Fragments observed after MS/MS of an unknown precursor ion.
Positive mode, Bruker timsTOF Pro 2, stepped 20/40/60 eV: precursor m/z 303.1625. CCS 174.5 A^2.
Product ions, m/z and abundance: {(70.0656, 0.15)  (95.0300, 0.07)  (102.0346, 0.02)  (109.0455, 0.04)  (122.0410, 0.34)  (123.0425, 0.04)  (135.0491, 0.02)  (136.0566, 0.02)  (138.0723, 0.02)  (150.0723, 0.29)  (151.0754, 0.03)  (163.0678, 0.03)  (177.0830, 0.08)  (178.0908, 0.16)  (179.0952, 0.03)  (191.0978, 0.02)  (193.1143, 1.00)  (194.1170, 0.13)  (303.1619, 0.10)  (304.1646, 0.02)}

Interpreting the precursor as [M+H]+ gives M = 303.1625 - 1.0073, i.e. 302.1552 Da.
Accurate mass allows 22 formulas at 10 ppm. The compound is C16H19FN4O (+3.1 ppm, 9 rings plus double bonds).
Reading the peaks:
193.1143 C11H14FN2+, loss of C5H6N2O
178.0908 C10H11FN2+, loss of C6H9N2O
177.0830 C10H10FN2+, loss of C6H10N2O
163.0678 C9H8FN2+, loss of C7H12N2O
150.0723 C9H9FN+, loss of C7H11N3O
122.0410 C7H5FN+, loss of C9H15N3O
109.0455 C7H6F+, loss of C9H14N4O; fluorobenzyl
95.0300 C6H4F+, loss of C10H16N4O
70.0656 C4H8N+, loss of C12H12FN3O
With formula C16H19FN4O, the structure that explains the spectrum is Fc1ccccc1N1CCN(Cc2noc(C3CC3)n2)CC1.
